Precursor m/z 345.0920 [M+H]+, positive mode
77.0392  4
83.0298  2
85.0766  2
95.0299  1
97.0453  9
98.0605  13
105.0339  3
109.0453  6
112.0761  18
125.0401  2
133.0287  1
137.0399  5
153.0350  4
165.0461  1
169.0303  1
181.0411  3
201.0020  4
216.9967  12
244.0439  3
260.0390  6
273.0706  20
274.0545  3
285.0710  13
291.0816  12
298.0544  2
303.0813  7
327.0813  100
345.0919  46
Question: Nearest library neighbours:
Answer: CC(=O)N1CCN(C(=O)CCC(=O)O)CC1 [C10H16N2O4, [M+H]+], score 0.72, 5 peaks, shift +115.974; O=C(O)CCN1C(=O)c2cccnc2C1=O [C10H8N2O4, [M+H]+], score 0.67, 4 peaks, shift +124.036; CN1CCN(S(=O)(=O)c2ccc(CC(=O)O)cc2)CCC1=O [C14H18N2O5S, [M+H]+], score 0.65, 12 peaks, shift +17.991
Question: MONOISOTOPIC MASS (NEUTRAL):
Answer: 344.0842
Question: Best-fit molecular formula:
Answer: C14H17FN2O5S
Question: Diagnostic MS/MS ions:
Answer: 109.0453 = fluorobenzyl
Question: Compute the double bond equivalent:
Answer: 7
Question: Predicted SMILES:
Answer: Cc1cc(C(=O)O)c(F)c(S(=O)(=O)N2CCC(=O)N(C)CC2)c1
Question: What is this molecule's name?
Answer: 2-fluoro-5-methyl-3-[(4-methyl-5-oxo-1,4-diazepan-1-yl)sulfonyl]benzoic acid
Question: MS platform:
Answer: Bruker timsTOF Pro 2
Question: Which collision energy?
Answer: 20/40/60 eV combined
Question: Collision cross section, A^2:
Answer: 168.1
